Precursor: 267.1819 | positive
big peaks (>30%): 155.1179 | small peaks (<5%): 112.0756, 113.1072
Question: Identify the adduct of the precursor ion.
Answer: [M+H]+
Question: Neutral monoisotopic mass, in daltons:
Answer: 266.1743
Question: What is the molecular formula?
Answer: C13H22N4O2
Question: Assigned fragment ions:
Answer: 155.1179 C8H15N2O+
Question: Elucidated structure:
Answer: c1(C(C)N2CCN(C(C)=O)CC2)nc(C(C)C)no1
Question: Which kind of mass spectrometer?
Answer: Orbitrap ID-X
Question: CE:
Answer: NCE 20%
